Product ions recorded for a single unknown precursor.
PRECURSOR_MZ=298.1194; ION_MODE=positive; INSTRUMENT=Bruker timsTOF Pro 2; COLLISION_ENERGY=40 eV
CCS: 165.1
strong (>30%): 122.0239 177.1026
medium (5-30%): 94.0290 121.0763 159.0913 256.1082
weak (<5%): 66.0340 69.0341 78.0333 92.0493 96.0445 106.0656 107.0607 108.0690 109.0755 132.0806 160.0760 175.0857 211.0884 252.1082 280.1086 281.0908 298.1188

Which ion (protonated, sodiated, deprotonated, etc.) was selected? [M+H]+
Product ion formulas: 280.1086 C16H14N3O2+; 256.1082 C14H14N3O2+; 177.1026 C10H13N2O+; 175.0857 C10H11N2O+; 159.0913 C10H11N2+; 122.0239 C6H4NO2+; 121.0763 C7H9N2+; 94.0290 C5H4NO+
What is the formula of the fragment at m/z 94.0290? C5H4NO+
Which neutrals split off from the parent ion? H2O (water) to 280.1086
Composition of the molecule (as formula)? C16H15N3O3
What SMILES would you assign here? c1cc(NC(=O)c2ccc(O)nc2)ccc1N1CCCC1=O
